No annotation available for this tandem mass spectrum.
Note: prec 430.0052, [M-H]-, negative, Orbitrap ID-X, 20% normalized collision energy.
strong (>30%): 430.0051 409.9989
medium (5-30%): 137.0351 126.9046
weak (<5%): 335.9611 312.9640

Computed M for [M-H]-: 430.0052 + 1.0073 = 431.0125
Elemental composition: C15H15FIN3O3, -4.0 ppm, RDBE 9.
Fragment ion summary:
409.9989 C15H13IN3O3-, loss of hydrogen fluoride (FH)
335.9611 C12H7IN3O-, loss of C3H7FO2
312.9640 C11H7FIN2-, loss of C4H7NO3
126.9046 I-, loss of C15H14FN3O3; iodide
It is Pimasertib, C15H15FIN3O3; SMILES string O=C(NCC(O)CO)c1ccncc1Nc1ccc(I)cc1F.
